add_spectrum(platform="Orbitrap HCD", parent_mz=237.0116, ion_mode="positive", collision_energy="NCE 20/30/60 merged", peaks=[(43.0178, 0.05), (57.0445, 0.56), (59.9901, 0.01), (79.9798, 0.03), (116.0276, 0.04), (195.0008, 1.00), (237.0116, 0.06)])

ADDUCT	[M+H]+
NEUTRAL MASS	236.0038
FORMULA	C5H8N4O3S2
FRAGMENTS	195.0008 C3H7N4O2S2+, 116.0276 C3H6N3S+, 43.0178 C2H3O+
SMILES	CC(=O)N=c1sc(S(N)(=O)=O)nn1C
NAME	methazolamide
